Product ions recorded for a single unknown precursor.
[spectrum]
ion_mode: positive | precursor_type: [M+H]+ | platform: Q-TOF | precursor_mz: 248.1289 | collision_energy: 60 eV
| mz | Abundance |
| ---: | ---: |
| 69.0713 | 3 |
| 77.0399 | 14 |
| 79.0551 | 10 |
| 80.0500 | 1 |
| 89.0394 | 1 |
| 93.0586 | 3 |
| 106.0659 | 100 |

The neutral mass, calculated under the [M+H]+ assumption, is 248.1289 - 1.0073 = 247.1216 Da.
Mass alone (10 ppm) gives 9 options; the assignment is C14H17NO3, error +3.2 ppm, RDBE 7.
Annotated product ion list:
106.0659 C7H8N+, loss of C7H10O3
79.0551 C6H7+, loss of C8H11NO3
77.0399 C6H5+, loss of C8H13NO3; phenyl
Suggested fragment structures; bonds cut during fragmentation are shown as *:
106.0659 *Cc1ccc(N*)cc1
79.0551 *c1ccc(*)cc1
77.0399 *c1ccc(*)cc1
Solution: 2-(4-cyclopentaneamidophenyl)acetic acid (C14H17NO3), SMILES O=C(O)Cc1ccc(NC(=O)C2CCCC2)cc1.
